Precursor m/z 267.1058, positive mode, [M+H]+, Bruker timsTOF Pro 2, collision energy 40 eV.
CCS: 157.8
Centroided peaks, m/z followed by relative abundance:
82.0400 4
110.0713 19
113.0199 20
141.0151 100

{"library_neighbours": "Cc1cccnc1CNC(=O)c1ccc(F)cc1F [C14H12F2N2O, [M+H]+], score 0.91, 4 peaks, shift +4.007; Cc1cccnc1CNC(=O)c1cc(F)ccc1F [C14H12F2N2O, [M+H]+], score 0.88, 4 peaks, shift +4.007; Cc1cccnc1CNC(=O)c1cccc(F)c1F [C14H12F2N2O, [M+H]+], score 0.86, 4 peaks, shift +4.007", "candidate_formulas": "C7H18N6OS2 (+0.6 ppm), C12H12F2N4O (+2.3 ppm), C15H11FN4 (+6.6 ppm); 19 CHNOPSFCl formulas within 10 ppm", "formula": "C12H12F2N4O", "precursor_ion": "C12H13F2N4O+", "fragments": "141.0151 C7H3F2O+, 113.0199 C6H3F2+, 110.0713 C5H8N3+, 82.0400 C3H4N3+", "rdbe": "8", "smiles": "CCn1cnnc1CNC(=O)c1cc(F)ccc1F"}
